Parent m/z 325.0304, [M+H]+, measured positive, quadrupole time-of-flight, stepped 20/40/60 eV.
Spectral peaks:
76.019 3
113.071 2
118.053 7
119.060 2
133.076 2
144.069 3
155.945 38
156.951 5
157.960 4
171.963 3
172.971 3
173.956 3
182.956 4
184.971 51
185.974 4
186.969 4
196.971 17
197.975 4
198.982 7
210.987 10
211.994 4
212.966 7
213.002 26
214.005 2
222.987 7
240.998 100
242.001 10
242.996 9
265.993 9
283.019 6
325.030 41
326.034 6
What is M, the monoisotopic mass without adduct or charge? 324.0222
Which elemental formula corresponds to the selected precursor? C12H14BrN4O2+
Propose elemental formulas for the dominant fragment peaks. 240.998 C9H10BrN2O+, 213.002 C8H10BrN2+, 196.971 C7H6BrN2+, 184.971 C6H6BrN2+, 155.945 C5H3BrN+
Which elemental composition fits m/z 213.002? C8H10BrN2+
Loss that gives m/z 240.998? C3H4N2O
Identify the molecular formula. C12H13BrN4O2
Index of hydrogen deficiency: 8
Can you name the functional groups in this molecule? aniline nitrogen; pyridine; morpholine; aryl bromide
Structure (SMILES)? Cc1nc(C2CN(c3ccc(Br)cn3)CCO2)no1
